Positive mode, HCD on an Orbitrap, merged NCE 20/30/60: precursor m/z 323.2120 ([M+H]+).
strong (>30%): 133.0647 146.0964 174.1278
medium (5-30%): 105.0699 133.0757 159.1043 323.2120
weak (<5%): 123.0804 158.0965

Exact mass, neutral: 322.2045
The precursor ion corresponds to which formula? C21H27N2O+
Which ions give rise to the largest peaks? 174.1278 C12H16N+; 159.1043 C11H13N+; 146.0964 C10H12N+; 133.0647 C9H9O+; 105.0699 C8H9+
What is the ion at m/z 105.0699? C8H9+
Identify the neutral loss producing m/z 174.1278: C9H11NO
From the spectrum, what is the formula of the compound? C21H26N2O
RDBE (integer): 10
Substructure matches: amide; aniline nitrogen; benzene ring
Tentative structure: Cc1ccc(C(=O)NCCc2ccc3c(c2)CCCN3C)cc1C
